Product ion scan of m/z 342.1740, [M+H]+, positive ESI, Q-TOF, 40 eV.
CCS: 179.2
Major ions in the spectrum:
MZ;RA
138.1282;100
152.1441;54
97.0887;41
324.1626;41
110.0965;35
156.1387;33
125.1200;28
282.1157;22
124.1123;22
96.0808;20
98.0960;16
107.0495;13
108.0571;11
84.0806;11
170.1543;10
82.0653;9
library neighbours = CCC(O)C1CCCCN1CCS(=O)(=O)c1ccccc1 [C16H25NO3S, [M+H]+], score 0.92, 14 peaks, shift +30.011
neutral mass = 341.1661
formula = C17H27NO4S
fragments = 152.1441 C10H18N+; 138.1282 C9H16N+; 97.0887 C6H11N+
smiles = CCC(O)C1CCCCN1CCS(=O)(=O)c1cccc(OC)c1
